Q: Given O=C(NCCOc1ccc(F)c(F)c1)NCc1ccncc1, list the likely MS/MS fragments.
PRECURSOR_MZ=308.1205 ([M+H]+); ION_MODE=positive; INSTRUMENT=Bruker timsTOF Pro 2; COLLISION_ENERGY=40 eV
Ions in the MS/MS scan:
```text
80.050   71 (C5H6N+)
92.050   22 (C6H6N+)
93.058   177 (C6H7N+)
107.061   219 (C6H7N2+)
135.056   999 (C7H7N2O+)
```
